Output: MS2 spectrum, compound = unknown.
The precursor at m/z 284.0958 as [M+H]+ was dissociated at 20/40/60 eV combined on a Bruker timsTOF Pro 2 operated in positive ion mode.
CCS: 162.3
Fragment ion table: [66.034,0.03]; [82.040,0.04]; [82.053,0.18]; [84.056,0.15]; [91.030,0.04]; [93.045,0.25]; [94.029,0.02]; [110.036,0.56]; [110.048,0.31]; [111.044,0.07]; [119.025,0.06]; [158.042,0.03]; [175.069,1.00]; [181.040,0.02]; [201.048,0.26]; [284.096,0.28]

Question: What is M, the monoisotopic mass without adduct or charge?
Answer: 283.0881
Question: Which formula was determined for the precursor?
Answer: C11H12F2N5O2+
Question: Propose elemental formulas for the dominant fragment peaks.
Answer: 201.048 C8H7F2N2O2+; 175.069 C7H9F2N2O+; 84.056 C3H6N3+; 82.053 C4H6N2+; 82.040 C3H4N3+
Question: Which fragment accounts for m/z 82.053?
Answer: C4H6N2+
Question: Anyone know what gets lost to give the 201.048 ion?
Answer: C3H5N3
Question: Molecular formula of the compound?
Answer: C11H11F2N5O2
Question: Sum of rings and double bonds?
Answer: 8
Question: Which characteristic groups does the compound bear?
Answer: urea; pyridine; pyrazole
Question: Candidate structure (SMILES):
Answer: O=C(Nc1cn[nH]c1)Nc1cccc(OCC(F)F)n1
Question: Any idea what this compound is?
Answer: 1-[6-(2,2-difluoroethoxy)pyridin-2-yl]-3-(1H-pyrazol-4-yl)urea
